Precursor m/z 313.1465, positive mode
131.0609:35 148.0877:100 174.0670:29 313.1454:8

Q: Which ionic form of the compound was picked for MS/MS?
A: [M+H]+
Q: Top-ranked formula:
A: C17H17FN4O
Q: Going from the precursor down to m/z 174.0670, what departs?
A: C8H10FN
Q: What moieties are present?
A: urea; benzene ring; pyridine; imidazole; aryl fluoride
Q: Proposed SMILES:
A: c1(F)ccccc1CCNC(=O)NCc1cn2ccccc2n1
Q: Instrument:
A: Bruker timsTOF Pro 2
Q: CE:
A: 20 eV
Q: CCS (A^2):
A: 170.3
